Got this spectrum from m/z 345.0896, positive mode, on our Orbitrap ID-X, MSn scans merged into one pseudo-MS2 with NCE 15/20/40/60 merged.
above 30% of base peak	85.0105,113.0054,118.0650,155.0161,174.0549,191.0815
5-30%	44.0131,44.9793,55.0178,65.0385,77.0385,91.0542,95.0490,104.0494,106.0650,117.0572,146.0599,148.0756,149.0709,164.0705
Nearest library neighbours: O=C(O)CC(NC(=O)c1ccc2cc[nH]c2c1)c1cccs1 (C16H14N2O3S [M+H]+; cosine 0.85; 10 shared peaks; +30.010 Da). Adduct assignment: [M+H]+. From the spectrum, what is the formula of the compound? C17H16N2O4S. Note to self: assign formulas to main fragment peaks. 191.0815 C10H11N2O2+; 174.0549 C10H8NO2+; 155.0161 C7H7O2S+. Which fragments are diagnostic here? 91.0542 = benzyl/tropylium. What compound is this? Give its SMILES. O=C(O)CC(NC(=O)c1ccc2c(c1)CCC(=O)N2)c1cccs1.
